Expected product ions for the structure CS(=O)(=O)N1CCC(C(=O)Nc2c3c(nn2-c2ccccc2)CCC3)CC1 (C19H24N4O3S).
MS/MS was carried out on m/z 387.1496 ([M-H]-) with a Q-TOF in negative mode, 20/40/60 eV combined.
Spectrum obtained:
387.1501	999	C19H23N4O3S-
309.1727	630	C18H21N4O-
93.9975	213	CH4NO2S-
198.1041	113	C12H12N3-
78.9745	48	HNO2S-
78.9865	41	CH3O2S-
Ion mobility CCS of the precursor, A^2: 194.7
